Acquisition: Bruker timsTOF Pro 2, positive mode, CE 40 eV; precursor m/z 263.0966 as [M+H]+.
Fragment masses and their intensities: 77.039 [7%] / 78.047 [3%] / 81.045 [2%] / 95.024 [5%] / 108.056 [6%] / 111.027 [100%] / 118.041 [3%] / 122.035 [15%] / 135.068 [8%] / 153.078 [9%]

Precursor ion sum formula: C12H15N4OS+. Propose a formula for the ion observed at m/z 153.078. C6H9N4O+. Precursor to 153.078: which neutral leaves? C6H6S. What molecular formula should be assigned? C12H14N4OS. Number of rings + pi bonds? 8. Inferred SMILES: CC(c1cccs1)N(C)C(=O)c1cncnc1N. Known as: 4-amino-N-methyl-N-[1-(thiophen-2-yl)ethyl]pyrimidine-5-carboxamide.
